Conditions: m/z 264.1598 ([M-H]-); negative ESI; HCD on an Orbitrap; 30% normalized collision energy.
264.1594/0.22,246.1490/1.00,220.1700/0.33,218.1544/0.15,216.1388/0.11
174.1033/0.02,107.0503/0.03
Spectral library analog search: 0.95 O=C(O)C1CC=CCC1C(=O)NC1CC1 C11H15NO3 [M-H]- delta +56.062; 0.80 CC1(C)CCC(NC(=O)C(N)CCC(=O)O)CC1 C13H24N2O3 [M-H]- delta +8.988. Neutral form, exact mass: 265.1678. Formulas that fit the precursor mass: C10H24ClN5O (+0.5 ppm), C13H25F2NS (-1.9 ppm), C15H23NO3 (-2.7 ppm); 5 CHNOPSFCl formulas within 5 ppm. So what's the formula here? C15H23NO3. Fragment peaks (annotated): 246.1490 C15H20NO2-; 220.1700 C14H22NO-; 218.1544 C14H20NO-; 216.1388 C14H18NO-; 107.0503 C7H7O-. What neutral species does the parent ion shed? H2O (water) to 246.1490; CO2 (carbon dioxide) to 220.1700; CH2O2 (formic acid (or H2O + CO)) to 218.1544. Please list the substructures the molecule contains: carboxylic acid; amide. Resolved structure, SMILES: CC1CCC(NC(=O)C2CC=CCC2C(=O)O)CC1.
